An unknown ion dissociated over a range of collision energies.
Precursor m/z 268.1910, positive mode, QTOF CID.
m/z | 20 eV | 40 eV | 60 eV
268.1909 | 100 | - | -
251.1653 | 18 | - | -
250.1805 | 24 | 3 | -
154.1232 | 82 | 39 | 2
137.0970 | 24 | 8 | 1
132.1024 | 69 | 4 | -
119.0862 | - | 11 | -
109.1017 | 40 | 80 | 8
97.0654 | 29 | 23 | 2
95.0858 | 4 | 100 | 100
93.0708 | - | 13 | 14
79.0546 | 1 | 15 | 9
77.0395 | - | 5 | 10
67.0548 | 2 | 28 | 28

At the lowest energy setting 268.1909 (C15H26NO3+) is the base peak; at the highest, 95.0858 (C7H11+) is.
Adduct: [M+H]+
Formula: C15H25NO3
Smiles: O=C(CC1CC2CCC1C2)NC1(CO)CCOCC1
